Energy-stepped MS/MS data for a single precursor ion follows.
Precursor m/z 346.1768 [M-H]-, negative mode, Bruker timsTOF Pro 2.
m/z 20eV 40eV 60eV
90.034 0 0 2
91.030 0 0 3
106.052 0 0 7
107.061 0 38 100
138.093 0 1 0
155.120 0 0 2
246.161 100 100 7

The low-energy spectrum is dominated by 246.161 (C14H20N3O-), the high-energy spectrum by 107.061 (C6H7N2-).
{"formula": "C18H25N3O4", "smiles": "CC(C(=O)O)C(=O)Nc1cccc(NC(=O)CN2CCCCCC2)c1"}
